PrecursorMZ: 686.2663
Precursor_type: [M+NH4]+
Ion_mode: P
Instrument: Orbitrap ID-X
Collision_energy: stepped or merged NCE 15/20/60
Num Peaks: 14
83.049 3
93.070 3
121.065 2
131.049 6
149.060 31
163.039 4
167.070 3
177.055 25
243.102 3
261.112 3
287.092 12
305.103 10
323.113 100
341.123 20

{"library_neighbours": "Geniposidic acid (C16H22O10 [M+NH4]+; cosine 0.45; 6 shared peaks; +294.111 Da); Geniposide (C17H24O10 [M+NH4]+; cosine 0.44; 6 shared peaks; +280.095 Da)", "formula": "C31H40O16", "precursor_ion": "C31H44NO16+", "fragments": "341.123 C16H21O8+, 323.113 C16H19O7+, 305.103 C16H17O6+, 287.092 C16H15O5+, 177.055 C10H9O3+, 163.039 C9H7O3+, 149.060 C9H9O2+, 131.049 C9H7O+", "smiles": "C1(CO)OC(OC2OC=CC3C(OC4OC(C)C(OC(=O)C=Cc5ccc(OC)c(O)c5)C(O)C4O)C=C(CO)C23)C(O)C(O)C1O", "name": "Scropheanoside I"}
